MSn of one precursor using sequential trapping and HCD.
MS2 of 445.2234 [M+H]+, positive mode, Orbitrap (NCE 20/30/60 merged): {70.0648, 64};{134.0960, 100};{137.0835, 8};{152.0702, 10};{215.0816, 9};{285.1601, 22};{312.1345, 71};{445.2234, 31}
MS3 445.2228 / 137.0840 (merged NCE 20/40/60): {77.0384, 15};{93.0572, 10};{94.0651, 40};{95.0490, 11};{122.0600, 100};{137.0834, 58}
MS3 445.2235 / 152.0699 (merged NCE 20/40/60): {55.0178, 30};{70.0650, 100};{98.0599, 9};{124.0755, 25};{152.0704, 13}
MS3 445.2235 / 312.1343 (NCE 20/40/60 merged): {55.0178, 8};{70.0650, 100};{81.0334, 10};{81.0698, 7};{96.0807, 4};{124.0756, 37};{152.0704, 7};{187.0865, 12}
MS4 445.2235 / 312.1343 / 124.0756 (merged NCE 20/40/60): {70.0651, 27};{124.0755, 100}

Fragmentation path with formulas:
C26H29N4O3+, minus C18H18N3O2 gives C8H11NO+
C26H29N4O3+, minus C18H19N3O gives C8H10NO2+
C26H29N4O3+, minus C9H11N gives C17H18N3O3+, minus C10H8N2O2 gives C7H10NO+
{"formula": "C26H28N4O3", "smiles": "Cc1ccc(-c2noc(C3CCCN3C(=O)C3CC(=O)N(c4ccc(C)c(C)c4)C3)n2)cc1", "name": "1-(3,4-DIMETHYLPHENYL)-4-{2-[3-(4-METHYLPHENYL)-1,2,4-OXADIAZOL-5-YL]PYRROLIDINE-1-CARBONYL}PYRROLIDIN-2-ONE"}
